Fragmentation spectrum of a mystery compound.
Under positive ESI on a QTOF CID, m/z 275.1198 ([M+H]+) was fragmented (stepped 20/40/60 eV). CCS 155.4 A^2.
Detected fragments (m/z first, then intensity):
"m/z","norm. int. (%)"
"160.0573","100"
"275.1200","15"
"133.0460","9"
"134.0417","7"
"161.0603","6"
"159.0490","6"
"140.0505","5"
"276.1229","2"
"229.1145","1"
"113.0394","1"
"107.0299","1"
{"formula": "C15H15FN2O2", "smiles": "O=C(O)C1CCCN1Cc1ccc(F)c2cccnc12"}
